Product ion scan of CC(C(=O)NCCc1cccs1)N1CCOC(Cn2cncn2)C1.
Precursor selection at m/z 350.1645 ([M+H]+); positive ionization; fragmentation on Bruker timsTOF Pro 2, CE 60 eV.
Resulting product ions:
  [108.0562, 100%] [C5H6N3+]
  [126.0921, 78%] [C7H12NO+]
  [195.1245, 64%] [C9H15N4O+]
  [111.0270, 24%] [C6H7S+]
  [98.0606, 21%] [C5H8NO+]
  [82.0654, 20%] [C5H8N+]
  [126.0668, 20%] [C5H8N3O+]
  [84.0814, 18%] [C5H10N+]
  [70.0658, 17%] [C4H8N+]
  [80.0502, 16%] [C5H6N+]
  [108.0814, 15%] [C7H10N+]
  [124.0759, 11%] [C7H10NO+]
  [98.0965, 11%] [C6H12N+]
  [96.0812, 8%] [C6H10N+]
  [112.0757, 6%] [C6H10NO+]
  [81.0450, 5%] [C4H5N2+]
  [93.0579, 4%] [C6H7N+]
  [84.0560, 4%] [C3H6N3+]
  [77.0395, 3%]
  [81.0699, 3%]
Collision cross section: 179.3
